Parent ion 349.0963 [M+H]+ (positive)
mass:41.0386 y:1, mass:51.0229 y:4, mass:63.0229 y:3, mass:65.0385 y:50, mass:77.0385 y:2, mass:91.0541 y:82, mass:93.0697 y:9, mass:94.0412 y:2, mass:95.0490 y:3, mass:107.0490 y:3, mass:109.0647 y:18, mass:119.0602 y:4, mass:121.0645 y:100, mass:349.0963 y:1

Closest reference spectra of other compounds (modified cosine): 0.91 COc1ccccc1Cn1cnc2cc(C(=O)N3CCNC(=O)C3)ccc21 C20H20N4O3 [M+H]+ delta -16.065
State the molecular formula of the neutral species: C15H16N4O4S
Which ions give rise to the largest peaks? 121.0645 C8H9O+; 91.0541 C7H7+; 65.0385 C5H5+
Diagnostic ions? 91.0541 = benzyl/tropylium
Structural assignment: COc1ccccc1Cn1cnc2c(c(S(C)(=O)=O)nn2C)c1=O
Instrument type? Orbitrap ID-X, MSn scans merged into one pseudo-MS2
Which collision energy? stepped or merged NCE 20/30/40/60
